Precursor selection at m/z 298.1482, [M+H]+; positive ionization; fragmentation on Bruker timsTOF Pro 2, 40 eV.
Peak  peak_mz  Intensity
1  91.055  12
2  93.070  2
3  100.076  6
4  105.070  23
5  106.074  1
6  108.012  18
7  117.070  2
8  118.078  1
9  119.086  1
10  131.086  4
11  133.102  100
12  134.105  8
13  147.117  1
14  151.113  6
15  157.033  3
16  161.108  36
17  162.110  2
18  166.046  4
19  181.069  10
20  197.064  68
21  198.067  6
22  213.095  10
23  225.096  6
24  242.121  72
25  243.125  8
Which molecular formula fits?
C15H23NO3S
What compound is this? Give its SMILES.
CCC(=O)NCCS(=O)(=O)c1ccc(C(C)(C)C)cc1
